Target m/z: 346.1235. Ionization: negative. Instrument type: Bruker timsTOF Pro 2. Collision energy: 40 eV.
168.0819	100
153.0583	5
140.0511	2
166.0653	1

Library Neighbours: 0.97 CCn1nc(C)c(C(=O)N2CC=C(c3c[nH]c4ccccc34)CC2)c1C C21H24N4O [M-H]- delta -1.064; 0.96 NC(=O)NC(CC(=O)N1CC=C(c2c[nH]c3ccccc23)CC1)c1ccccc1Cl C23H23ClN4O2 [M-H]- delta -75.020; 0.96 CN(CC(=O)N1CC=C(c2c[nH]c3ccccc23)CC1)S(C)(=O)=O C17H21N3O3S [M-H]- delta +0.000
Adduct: [M-H]-
Candidate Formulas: C17H21N3O3S (+1.2 ppm), C16H26ClNO3S (-4.1 ppm), C11H24Cl2FN5O2 (+4.8 ppm); 71 CHNOPSFCl formulas within 10 ppm
Formula: C17H21N3O3S
Fragments: 168.0819 C12H10N-
Smiles: [nH]1cc(C2=CCN(S(=O)(=O)N3CCOCC3)CC2)c2ccccc12
